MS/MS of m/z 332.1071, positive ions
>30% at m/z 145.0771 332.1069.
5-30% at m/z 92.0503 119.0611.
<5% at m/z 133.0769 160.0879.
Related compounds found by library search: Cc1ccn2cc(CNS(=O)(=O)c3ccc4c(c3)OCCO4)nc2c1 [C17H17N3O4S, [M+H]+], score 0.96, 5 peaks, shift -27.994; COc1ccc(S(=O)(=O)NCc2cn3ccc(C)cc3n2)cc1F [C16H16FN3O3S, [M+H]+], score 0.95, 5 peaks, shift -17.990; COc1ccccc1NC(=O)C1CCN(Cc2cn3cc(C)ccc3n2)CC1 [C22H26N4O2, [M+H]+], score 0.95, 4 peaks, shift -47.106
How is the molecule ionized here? [M+H]+
Possible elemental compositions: C16H17N3O3S (+2.3 ppm), C12H17N3O8 (-5.3 ppm), C15H20Cl2FN3 (-6.1 ppm); 67 CHNOPSFCl formulas within 10 ppm
What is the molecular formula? C16H17N3O3S
Precursor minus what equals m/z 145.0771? C7H9NO3S
Translate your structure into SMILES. COc1ccc(S(=O)(=O)NCc2cn3ccc(C)cc3n2)cc1
Instrument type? Bruker timsTOF Pro 2
CE: 20/40/60 eV combined
CCS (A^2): 179.3
